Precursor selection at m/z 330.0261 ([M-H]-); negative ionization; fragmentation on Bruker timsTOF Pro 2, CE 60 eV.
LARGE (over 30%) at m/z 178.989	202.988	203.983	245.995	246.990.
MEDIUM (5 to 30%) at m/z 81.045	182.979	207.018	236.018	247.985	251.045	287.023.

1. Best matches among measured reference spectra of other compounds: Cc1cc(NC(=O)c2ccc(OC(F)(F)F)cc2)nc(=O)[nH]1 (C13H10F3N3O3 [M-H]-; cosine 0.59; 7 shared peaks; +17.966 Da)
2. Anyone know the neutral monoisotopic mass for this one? 331.0335
3. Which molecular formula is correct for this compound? C13H9ClF3N3O2
4. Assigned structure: Cc1cc(NC(=O)c2cc(Cl)cc(C(F)(F)F)c2)nc(=O)[nH]1
